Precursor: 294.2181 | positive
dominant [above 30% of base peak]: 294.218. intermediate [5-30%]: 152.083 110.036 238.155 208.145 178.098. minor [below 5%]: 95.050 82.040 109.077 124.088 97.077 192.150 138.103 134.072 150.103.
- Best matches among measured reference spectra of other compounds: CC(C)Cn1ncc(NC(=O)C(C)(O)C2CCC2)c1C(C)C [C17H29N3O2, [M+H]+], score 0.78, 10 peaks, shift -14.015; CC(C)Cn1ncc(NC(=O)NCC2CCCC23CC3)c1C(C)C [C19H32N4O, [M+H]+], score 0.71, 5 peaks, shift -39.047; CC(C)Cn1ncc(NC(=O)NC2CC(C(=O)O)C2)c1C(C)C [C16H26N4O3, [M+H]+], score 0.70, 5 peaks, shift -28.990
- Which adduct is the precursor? [M+H]+
- Give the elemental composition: C16H27N3O2
- Compound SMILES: CC(C)c1c(NC(=O)C(O)C2CCC2)cnn1CC(C)C
- MS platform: Bruker timsTOF Pro 2
- Which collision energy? stepped 20/40/60 eV
- CCS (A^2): 177.4
